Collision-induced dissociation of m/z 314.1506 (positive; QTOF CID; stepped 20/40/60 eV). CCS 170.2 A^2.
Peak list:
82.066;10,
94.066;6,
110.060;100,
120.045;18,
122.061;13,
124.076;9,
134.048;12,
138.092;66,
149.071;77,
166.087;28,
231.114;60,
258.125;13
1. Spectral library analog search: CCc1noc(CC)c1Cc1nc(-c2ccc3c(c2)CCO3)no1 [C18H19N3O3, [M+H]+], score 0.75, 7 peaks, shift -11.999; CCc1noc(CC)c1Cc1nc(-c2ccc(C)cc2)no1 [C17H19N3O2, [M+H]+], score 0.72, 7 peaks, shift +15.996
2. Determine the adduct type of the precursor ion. [M+H]+
3. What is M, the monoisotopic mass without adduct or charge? 313.1426
4. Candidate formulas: C17H19N3O3 (+2.2 ppm), C15H21F2N3S (+2.9 ppm), C14H26ClF2NS (-3.0 ppm), C8H24N7O2PS (-5.3 ppm), C13H25ClFNO4 (-7.3 ppm); 35 CHNOPSFCl formulas within 10 ppm
5. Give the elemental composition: C17H19N3O3
6. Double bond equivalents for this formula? 10
7. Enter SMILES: CCc1noc(CC)c1Cc1nc(-c2ccccc2OC)no1
